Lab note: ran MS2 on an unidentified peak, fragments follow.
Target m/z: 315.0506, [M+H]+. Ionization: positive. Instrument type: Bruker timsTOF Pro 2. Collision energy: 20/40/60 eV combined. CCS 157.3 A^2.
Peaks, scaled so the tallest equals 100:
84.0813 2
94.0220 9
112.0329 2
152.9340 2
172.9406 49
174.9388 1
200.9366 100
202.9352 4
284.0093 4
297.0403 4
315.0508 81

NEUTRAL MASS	314.0430
PRECURSOR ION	C13H17BrFN2O+
FRAGMENTS	297.0403 C13H15BrFN2+; 284.0093 C12H12BrFNO+; 200.9366 C7H3BrFO+; 172.9406 C6H3BrF+; 94.0220 C6H3F+
NEUTRAL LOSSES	H2O (water) to 297.0403, CH5N (methylamine) to 284.0093
FORMULA	C13H16BrFN2O
RDBE	6
GROUPS	amide, secondary amine, benzene ring, pyrrolidine, aryl fluoride, aryl bromide
SMILES	CNCC1CCN(C(=O)c2cc(F)ccc2Br)C1
